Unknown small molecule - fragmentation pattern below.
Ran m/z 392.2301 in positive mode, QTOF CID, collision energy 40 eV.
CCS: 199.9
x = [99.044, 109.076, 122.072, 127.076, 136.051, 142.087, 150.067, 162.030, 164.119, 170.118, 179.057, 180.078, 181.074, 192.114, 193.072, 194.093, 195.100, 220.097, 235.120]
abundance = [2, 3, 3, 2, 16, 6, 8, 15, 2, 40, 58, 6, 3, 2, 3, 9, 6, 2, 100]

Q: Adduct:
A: [M+H]+
Q: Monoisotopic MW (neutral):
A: 391.2220
Q: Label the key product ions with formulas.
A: 235.120 C11H15N4O2+, 179.057 C7H7N4O2+, 170.118 C9H16NO2+
Q: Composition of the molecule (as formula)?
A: C19H29N5O4
Q: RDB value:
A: 8
Q: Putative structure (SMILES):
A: CCCCn1c(=O)[nH]c(=O)c2c1nc(CN1CCC(C(=O)OCC)CC1)n2C
